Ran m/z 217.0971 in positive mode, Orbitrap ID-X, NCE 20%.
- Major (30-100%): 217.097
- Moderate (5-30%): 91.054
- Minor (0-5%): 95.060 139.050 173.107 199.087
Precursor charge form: [M+H]+. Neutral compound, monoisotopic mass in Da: 216.0899. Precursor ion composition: C12H13N2O2+. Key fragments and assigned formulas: 91.054 C7H7+. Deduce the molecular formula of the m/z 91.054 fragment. C7H7+. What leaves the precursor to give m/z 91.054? C5H6N2O2. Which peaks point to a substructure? 91.054 = benzyl/tropylium. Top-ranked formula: C12H12N2O2. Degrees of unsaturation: 8. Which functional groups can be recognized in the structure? carboxylic acid, benzene ring, pyrazole. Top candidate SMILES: c1(Cc2ccccc2)c(C(=O)O)cnn1C.
